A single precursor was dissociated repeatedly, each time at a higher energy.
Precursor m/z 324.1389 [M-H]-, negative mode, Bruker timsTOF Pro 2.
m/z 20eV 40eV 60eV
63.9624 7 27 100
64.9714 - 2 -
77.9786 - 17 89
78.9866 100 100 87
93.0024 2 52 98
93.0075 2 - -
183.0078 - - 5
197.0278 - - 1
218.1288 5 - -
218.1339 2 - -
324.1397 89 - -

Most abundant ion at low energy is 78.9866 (CH3O2S-); at high energy it is 63.9624 (O2S-).
1. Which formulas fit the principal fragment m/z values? 93.0024 C2H5O2S-; 78.9866 CH3O2S-; 77.9786 CH2O2S-; 63.9624 O2S-
2. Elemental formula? C15H23N3O3S
3. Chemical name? N-(2-methanesulfonylethyl)-6-(4-methylpiperidin-1-yl)pyridine-3-carboxamide
4. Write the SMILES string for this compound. CC1CCN(c2ccc(C(=O)NCCS(C)(=O)=O)cn2)CC1
